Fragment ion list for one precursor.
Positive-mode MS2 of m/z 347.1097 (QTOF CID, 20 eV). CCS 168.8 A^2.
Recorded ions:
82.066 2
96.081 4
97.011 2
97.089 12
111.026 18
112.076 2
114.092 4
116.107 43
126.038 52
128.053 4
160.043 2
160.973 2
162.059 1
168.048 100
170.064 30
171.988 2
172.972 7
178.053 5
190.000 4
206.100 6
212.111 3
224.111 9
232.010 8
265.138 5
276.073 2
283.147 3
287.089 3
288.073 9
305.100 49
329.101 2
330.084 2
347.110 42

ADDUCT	[M+H]+
NEUTRAL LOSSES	C2H2O (ketene) to 305.100
FORMULA	C14H22N2O4S2
SMILES	CC(=O)NCCc1ccc(S(=O)(=O)N2CC(C)C(CO)C2)s1
